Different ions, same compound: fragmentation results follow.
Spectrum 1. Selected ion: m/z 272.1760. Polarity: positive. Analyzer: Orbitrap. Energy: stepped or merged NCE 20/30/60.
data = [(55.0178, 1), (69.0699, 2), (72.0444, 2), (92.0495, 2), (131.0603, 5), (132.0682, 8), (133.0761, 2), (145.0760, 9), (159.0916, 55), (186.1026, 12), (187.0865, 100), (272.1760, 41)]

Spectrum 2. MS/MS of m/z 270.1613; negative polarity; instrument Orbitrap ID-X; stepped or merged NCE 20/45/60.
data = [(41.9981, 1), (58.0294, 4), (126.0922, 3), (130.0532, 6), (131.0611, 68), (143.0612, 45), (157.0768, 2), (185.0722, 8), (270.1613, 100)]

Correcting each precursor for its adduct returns 271.1687 from 272.1760 as [M+H]+, 271.1686 from 270.1613 as [M-H]-.
- Formula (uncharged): C16H21N3O
- Propose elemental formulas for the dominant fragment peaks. from the [M-H]- precursor, 185.0722 C11H9N2O-, 143.0612 C9H7N2-, 131.0611 C8H7N2-, 130.0532 C8H6N2-, 58.0294 C2H4NO-
- Assigned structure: c1ccc2nc(CCCC(=O)NC3CCCC3)[nH]c2c1
